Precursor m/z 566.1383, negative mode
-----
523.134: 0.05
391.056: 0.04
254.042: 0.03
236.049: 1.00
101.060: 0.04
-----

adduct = [M-H]-
candidate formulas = C26H31ClF5NOS2 (0.0 ppm), C23H29N5O8S2 (-0.3 ppm), C33H26ClNO6 (+1.3 ppm), C15H28ClF6N7O5S (-1.7 ppm), C16H34N5O11PS2 (+3.9 ppm); 323 CHNOPSFCl formulas within 5 ppm
formula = C23H29N5O8S2
fragments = 523.134 C22H27N4O7S2-; 391.056 C16H15N4O4S2-; 254.042 C10H12N3OS2-
neutral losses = CHNO (isocyanic acid) to 523.134
groups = ester, amide, lactam, carbamate, thioether, thiazole
smiles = CCC=C(C(=O)NC1C(=O)N2C(C(=O)OCOC(=O)C(C)(C)C)=C(COC(N)=O)CSC12)c1csc(N)n1
name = Cefcapene pivoxil
instrument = Orbitrap ID-X
collision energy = 15% (normalized)
